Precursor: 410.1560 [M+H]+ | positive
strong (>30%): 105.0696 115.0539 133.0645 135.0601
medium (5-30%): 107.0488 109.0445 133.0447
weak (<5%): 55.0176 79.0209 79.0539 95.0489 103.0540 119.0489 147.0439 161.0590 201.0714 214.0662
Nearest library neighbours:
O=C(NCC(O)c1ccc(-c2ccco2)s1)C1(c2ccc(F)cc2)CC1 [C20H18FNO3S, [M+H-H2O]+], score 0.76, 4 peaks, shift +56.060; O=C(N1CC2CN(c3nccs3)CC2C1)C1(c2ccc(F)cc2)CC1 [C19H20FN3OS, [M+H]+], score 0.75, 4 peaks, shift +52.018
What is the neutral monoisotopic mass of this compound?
409.1489
Possible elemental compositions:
C24H21F2NO3 (-0.6 ppm), C21H28ClNO3S (+2.2 ppm), C17H27ClF2N3O2P (-2.5 ppm), C17H18F3N7O2 (+3.2 ppm), C10H26F2N7O4PS (+3.6 ppm); 69 CHNOPSFCl formulas within 5 ppm
MolecularFormula:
C24H21F2NO3
Precursor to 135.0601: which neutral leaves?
C15H14FNO3
Which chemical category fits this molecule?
Beta lactams
Which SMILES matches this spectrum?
c1(C2C(CCC(O)c3ccc(F)cc3)C(=O)N2c2ccc(F)cc2)ccc(O)cc1
Compound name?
Ezetimibe
MS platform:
Orbitrap ID-X
Energy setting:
NCE 60
